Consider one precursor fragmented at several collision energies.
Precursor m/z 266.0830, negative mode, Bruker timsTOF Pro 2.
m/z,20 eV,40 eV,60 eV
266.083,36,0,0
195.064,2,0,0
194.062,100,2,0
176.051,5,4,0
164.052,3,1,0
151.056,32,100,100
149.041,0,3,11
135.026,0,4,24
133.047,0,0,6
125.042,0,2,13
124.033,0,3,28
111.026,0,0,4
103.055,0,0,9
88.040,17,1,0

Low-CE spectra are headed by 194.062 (C10H9FNO2-); high-CE spectra are headed by 151.056 (C9H8FO-).
{"adduct": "[M-H]-", "fragments": "194.062 C10H9FNO2-, 151.056 C9H8FO-, 149.041 C9H6FO-, 135.026 C8H4FO-, 125.042 C7H6FO-, 124.033 C7H5FO-, 88.040 C3H6NO2-", "formula": "C13H14FNO4", "smiles": "C1(C(=O)NCCC(=O)O)COc2ccc(F)cc2C1"}
